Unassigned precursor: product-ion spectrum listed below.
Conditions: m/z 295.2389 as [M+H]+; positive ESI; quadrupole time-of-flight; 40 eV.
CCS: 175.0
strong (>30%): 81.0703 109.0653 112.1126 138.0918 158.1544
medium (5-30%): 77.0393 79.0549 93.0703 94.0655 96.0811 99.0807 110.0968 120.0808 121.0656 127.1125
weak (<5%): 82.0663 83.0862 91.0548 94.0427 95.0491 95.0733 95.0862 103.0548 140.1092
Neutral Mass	294.2307
Precursor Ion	C17H31N2O2+
Fragments	158.1544 C9H20NO+; 138.0918 C8H12NO+; 112.1126 C7H14N+; 109.0653 C7H9O+; 81.0703 C6H9+
Formula	C17H30N2O2
Rdbe	4
Smiles	CCOC1CC(N(C)C(=O)C2CC23CCNCC3)C1(C)C
